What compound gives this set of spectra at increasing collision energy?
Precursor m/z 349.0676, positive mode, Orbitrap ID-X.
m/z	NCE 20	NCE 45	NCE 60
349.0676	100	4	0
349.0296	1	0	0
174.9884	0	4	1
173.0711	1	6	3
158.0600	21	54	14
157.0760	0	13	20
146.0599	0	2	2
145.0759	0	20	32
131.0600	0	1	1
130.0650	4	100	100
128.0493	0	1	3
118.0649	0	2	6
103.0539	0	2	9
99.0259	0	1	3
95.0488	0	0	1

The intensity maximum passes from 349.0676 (C16H17N2O3S2+) at low energy to 130.0650 (C9H8N+) at high energy.
1. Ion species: [M+H]+
2. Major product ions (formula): 158.0600 C10H8NO+, 157.0760 C10H9N2+, 145.0759 C9H9N2+, 130.0650 C9H8N+
3. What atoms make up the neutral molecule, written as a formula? C16H16N2O3S2
4. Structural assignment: CCc1ccc(S(=O)(=O)NCc2cccnc2-c2ccco2)s1
